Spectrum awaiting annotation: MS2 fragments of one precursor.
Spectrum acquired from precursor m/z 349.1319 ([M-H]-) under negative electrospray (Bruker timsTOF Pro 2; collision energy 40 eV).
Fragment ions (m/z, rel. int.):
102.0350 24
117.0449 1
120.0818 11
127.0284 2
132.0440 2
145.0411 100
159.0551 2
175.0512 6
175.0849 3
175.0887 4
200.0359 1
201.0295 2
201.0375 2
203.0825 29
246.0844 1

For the [M-H]- case the neutral comes to 349.1319 + 1.0073 = 350.1392 Da.
72 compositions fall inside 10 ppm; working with C19H18N4O3 (+3.7 ppm; RDBE 13).
Reading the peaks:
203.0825 C11H11N2O2-, loss of C8H6N2O
175.0887 C10H11N2O-, loss of C9H6N2O2
175.0512 C9H7N2O2-, loss of C10H10N2O
145.0411 C8H5N2O-, loss of C11H12N2O2
120.0818 C8H10N-, loss of C11H7N3O3
102.0350 C7H4N-, loss of C12H13N3O3
These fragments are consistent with N-(2-ethylphenyl)-2-[(4-oxo-3,4-dihydrophthalazin-1-yl)formamido]acetamide, C19H18N4O3 (CCc1ccccc1NC(=O)CNC(=O)c1n[nH]c(=O)c2ccccc12).
